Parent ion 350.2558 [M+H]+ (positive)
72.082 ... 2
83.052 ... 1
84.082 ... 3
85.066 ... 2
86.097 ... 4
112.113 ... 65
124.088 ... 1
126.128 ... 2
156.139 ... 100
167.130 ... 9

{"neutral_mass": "349.2478", "formula": "C18H31N5O2", "smiles": "CC(C)C(NC1CCOCC1)C(=O)N1CCN(c2cnn(C)c2)CC1", "name": "3-methyl-1-[4-(1-methyl-1H-pyrazol-4-yl)piperazin-1-yl]-2-[(oxan-4-yl)amino]butan-1-one", "instrument": "Bruker timsTOF Pro 2", "collision_energy": "40 eV", "ccs": "193.1"}
